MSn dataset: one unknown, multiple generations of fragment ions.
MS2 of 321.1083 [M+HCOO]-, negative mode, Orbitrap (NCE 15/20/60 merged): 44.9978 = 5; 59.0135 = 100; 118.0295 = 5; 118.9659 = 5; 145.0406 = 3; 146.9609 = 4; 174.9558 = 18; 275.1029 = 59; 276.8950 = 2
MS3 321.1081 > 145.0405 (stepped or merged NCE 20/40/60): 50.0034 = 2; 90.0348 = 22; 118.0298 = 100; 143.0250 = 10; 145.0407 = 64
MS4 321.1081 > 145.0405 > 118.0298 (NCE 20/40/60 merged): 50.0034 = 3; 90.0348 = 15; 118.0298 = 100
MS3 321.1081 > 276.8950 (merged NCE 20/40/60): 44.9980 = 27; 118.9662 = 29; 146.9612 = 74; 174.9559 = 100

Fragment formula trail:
C15H17N2O6- -(C7H12O5)-> C8H5N2O- -(CHN)-> C7H4NO-
Which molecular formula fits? C14H16N2O4
Structural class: Organoheterocyclic compounds > Benzopyrans > 1-benzopyrans
Translate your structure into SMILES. N(O)(C(C)=O)C1c2cc(C#N)ccc2OC(C)(C)C1O
